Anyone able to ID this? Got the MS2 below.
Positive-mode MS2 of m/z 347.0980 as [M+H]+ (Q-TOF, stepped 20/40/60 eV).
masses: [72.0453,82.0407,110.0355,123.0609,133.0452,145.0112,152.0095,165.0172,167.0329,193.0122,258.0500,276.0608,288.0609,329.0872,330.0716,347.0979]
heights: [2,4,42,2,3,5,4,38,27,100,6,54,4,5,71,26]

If [M+H]+ is correct, the neutral compound is 347.0980 - 1.0073 = 346.0907 Da.
formula_candidates=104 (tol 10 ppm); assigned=C16H15FN4O2S; error=+2.2 ppm; rdbe=11
Breaking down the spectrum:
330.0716 C16H13FN3O2S+, loss of ammonia (H3N)
329.0872 C16H14FN4OS+, loss of water (H2O)
276.0608 C13H11FN3OS+, loss of C3H5NO
258.0500 C13H9FN3S+, loss of C3H7NO2
193.0122 C10H6FOS+, loss of C6H10N4O
167.0329 C9H8FS+, loss of C7H8N4O2
165.0172 C9H6FS+, loss of C7H10N4O2
152.0095 C8H5FS+, loss of C8H11N4O2
145.0112 C9H5S+, loss of C7H11FN4O2
Fragment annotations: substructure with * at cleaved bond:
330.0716 *C(=O)CCn1ccc(NC(=O)c2sc3cc(F)ccc3c2C)n1
276.0608 *n1ccc(NC(=O)c2sc3cc(F)ccc3c2C)n1
193.0122 *C(=O)c1sc2cc(F)ccc2c1C
167.0329 *c1sc2cc(F)ccc2c1C
Matched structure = N-[1-(2-carbamoylethyl)-1H-pyrazol-3-yl]-6-fluoro-3-methyl-1-benzothiophene-2-carboxamide, C16H15FN4O2S, Cc1c(C(=O)Nc2ccn(CCC(N)=O)n2)sc2cc(F)ccc12
